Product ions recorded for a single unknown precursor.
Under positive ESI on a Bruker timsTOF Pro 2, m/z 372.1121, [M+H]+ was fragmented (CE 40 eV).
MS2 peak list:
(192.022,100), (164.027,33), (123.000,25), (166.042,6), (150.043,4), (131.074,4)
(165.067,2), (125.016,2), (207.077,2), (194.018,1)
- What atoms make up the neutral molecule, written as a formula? C19H18ClN3O3
- Structure, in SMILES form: COc1ccc(NC(C)=O)cc1NC(=O)c1c(Cl)c2ccccc2n1C
